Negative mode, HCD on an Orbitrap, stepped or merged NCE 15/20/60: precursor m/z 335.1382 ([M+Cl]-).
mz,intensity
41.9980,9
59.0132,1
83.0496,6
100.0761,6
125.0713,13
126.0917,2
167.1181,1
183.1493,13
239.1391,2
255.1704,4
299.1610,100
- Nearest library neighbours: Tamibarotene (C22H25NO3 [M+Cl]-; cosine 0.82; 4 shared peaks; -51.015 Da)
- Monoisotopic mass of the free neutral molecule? 300.1685
- Composition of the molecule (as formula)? C14H24N2O5
- formula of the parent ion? C14H24ClN2O5-
- Major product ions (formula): 299.1610 C14H23N2O5-; 183.1493 C10H19N2O-; 125.0713 C6H9N2O-
- Structure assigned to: 5-{[1-(ethoxycarbonyl)piperidin-4-yl]amino}-3-methyl-5-oxopentanoic acid
- Structural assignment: CCOC(=O)N1CCC(NC(=O)CC(C)CC(=O)O)CC1
